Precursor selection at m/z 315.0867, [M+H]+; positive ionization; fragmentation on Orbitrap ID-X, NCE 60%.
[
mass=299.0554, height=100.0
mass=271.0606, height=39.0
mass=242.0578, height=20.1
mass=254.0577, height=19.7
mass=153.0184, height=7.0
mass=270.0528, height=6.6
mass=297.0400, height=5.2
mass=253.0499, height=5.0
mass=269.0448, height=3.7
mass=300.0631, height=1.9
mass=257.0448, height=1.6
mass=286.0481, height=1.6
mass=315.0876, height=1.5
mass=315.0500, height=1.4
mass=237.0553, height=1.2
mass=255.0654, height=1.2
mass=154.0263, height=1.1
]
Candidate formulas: C17H14O6 (+1.2 ppm), C11H20Cl2N2O4 (-1.9 ppm), C10H20ClFN4S2 (-2.5 ppm), C11H15F4N2O2P (-4.2 ppm); 31 CHNOPSFCl formulas within 5 ppm. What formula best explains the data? C17H14O6. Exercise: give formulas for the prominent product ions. 299.0554 C16H11O6+, 271.0606 C15H11O5+, 254.0577 C15H10O4+, 242.0578 C14H10O4+, 153.0184 C7H5O4+. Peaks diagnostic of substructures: 153.0184 = flavonoid A-ring RDA ion (1,3A+). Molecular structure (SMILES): COc1ccc(-c2cc(=O)c3c(O)cc(O)cc3o2)cc1OC. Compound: 4'-METHYLCHRYSOERIOL. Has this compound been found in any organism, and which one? Artemisia ludoviciana, Artemisia frigida.
